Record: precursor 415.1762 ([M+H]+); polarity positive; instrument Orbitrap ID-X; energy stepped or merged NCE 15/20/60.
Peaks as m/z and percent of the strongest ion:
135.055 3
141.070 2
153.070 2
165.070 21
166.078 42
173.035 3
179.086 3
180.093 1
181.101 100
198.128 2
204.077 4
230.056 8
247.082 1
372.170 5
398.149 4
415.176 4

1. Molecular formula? C24H22N4O3
2. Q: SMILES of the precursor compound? Cc1ccc(-c2cccc(CNC(=O)Nc3cccc(N4C(=O)CNC4=O)c3)c2)cc1
